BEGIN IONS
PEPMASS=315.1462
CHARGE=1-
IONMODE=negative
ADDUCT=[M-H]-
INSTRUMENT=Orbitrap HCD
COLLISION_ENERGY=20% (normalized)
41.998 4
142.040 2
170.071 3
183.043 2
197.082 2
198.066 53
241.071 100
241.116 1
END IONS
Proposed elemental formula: C16H20N4O3. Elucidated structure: CC1Nc2cc(C#N)ccc2NC(=O)C1NC(=O)OC(C)(C)C.
